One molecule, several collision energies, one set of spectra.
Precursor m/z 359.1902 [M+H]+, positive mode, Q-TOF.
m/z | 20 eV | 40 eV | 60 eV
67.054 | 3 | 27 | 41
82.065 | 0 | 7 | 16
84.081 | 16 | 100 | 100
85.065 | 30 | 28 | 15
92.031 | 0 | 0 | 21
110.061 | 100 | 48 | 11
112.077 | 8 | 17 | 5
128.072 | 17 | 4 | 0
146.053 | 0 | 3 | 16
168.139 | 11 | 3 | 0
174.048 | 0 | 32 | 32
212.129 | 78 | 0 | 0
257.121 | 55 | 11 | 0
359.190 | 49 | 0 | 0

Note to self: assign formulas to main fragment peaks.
257.121 C11H15F2N4O+; 212.129 C11H18NO3+; 174.048 C6H6F2N3O+; 168.139 C10H18NO+; 146.053 C5H6F2N3+; 128.072 C6H10NO2+; 112.077 C6H10NO+; 85.065 C5H9O+
Neutral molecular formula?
C16H24F2N4O3
Translate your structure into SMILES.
O=C(Nc1cnn(CC(F)F)c1)N1CCC(OCC2CCCO2)CC1
Which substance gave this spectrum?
N-[1-(2,2-difluoroethyl)-1H-pyrazol-4-yl]-4-[(oxolan-2-yl)methoxy]piperidine-1-carboxamide
